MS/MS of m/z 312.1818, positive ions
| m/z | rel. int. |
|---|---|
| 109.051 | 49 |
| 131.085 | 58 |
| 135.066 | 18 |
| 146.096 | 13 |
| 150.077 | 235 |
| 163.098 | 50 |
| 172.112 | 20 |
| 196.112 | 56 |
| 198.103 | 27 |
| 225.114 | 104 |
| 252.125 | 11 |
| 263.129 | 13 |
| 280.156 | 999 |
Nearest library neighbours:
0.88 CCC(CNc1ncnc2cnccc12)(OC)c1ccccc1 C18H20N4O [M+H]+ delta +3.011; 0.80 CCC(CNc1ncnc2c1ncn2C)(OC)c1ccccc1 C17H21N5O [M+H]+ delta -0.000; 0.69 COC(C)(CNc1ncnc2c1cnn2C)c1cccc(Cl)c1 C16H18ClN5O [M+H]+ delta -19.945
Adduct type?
[M+H]+
State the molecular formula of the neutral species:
C17H21N5O
Major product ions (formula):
280.156 C16H18N5+, 150.077 C6H8N5+, 131.085 C10H11+
Determine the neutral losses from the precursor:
CH4O (methanol) to 280.156
Give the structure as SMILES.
CCC(CNc1cc(C)nc2ncnn12)(OC)c1ccccc1
Which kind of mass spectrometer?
Orbitrap ID-X
Collision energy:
30% (normalized)
